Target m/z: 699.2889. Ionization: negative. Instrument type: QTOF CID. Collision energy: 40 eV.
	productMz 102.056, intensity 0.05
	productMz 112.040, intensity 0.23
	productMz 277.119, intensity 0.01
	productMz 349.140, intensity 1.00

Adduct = [2M-H]-
Formula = C17H22N2O6
Smiles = COc1cc(OC)cc(N2CC(C(=O)N(C)CCC(=O)O)CC2=O)c1
